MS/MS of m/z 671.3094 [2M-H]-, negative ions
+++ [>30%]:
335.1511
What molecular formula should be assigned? C19H20N4O2
Label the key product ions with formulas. 335.1511 C19H19N4O2-
Which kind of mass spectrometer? Bruker timsTOF Pro 2
Which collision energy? 20 eV
Collision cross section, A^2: 244.0
